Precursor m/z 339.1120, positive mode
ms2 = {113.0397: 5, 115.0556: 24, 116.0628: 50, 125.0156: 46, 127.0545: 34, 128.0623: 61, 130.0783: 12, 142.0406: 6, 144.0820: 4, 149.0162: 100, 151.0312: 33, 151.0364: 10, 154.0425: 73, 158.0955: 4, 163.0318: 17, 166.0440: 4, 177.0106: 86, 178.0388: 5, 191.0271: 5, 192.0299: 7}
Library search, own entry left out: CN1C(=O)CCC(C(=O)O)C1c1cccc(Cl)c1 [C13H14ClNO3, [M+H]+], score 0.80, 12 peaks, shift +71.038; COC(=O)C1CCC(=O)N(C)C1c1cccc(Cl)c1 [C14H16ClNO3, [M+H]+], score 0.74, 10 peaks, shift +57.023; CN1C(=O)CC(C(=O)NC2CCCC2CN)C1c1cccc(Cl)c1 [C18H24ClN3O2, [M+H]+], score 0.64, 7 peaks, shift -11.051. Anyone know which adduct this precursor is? [M+H]+. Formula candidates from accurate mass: C9H16ClF5N6 (+0.6 ppm), C16H19ClN2O4 (+4.1 ppm), C14H21ClF2N2OS (+4.7 ppm), C9H15F5N4O4 (+10.0 ppm); 82 CHNOPSFCl formulas within 10 ppm. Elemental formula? C16H19ClN2O4. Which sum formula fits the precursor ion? C16H20ClN2O4+. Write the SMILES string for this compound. CN(CC(=O)O)C(=O)C1CCC(=O)N(C)C1c1cccc(Cl)c1. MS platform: Bruker timsTOF Pro 2. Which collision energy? 60 eV. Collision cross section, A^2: 177.3.
